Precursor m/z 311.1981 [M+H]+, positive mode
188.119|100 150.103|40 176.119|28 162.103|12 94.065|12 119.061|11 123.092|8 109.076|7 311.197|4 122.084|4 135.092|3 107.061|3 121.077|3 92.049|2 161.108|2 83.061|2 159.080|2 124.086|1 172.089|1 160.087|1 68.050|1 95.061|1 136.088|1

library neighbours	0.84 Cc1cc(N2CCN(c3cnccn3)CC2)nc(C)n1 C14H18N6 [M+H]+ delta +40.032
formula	C17H22N6
smiles	Cc1cc(N2CCN(c3ccnc(C4CC4)n3)CC2)nc(C)n1
instrument	Bruker timsTOF Pro 2
collision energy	40 eV
ccs	180.4
